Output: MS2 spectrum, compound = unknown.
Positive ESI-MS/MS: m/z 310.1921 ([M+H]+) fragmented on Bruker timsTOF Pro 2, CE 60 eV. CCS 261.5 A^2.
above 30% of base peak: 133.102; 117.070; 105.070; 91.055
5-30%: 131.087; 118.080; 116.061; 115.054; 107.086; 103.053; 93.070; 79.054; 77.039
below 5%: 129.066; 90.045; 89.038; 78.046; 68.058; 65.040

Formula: C19H23N3O
Name: 5,6-diethyl-3-oxo-2-[(2,4,6-trimethylphenyl)methyl]-2,3-dihydropyridazine-4-carbonitrile
Smiles: CCc1nn(Cc2c(C)cc(C)cc2C)c(=O)c(C#N)c1CC
